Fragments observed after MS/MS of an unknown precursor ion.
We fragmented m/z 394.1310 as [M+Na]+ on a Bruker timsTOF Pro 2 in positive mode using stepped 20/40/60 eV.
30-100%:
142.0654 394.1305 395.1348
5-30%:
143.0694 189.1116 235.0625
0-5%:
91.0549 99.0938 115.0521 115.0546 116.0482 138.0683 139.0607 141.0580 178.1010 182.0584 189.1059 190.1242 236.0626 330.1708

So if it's [M+Na]+, the molecule itself is 394.1310 - 22.9892 = 371.1418 Da.
Formula: C18H21N5O2S, +0.5 ppm, RDBE 11 (one of 79 candidates at 10 ppm).
Subformula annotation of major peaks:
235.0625 C8H12N4NaOS+, loss of C10H9NO
189.1116 C8H14N4Na+, loss of C10H7NO2S
142.0654 C10H8N+, loss of C8H13N4NaO2S
Proposed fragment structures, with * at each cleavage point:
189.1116 *NC1CCCn2nc(CC)nc21
142.0654 *Cc1cccc2cccnc12
Formula C18H21N5O2S - structure CCc1nc2n(n1)CCCC2NS(=O)(=O)Cc1cccc2cccnc12.
